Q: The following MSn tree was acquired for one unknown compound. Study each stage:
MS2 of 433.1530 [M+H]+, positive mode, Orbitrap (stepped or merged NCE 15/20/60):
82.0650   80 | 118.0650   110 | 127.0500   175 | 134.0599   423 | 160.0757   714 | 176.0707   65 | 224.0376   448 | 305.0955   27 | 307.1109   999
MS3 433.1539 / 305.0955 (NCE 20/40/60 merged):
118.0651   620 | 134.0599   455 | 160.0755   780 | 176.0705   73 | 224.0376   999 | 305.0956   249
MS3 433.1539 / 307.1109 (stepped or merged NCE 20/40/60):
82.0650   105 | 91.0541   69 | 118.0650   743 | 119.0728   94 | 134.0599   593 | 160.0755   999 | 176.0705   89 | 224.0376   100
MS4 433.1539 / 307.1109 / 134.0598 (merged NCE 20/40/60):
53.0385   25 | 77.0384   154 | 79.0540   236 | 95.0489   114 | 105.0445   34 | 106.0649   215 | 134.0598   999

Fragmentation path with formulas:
C20H25N4O5S+, minus C5H8N2O2 gives C15H17N2O3S+
C20H25N4O5S+, minus C5H6N2O2 gives C15H19N2O3S+, minus C7H11NO2S gives C8H8NO+
Q: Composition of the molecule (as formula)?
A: C20H24N4O5S
Q: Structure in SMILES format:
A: COc1cnc(OC2CCN(S(=O)(=O)c3ccc4c(c3)CCN4C(C)=O)CC2)nc1
